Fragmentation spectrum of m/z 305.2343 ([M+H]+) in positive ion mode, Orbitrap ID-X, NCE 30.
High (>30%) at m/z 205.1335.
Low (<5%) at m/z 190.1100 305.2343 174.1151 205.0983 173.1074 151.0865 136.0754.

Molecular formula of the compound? C17H28N4O
Q: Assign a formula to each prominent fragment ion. 205.1335 C12H17N2O+; 190.1100 C11H14N2O+
Chemotaxonomic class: Phenylpiperidines
Structure, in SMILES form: COc1cc(N2CCC(N3CCN(C)CC3)CC2)ccc1N
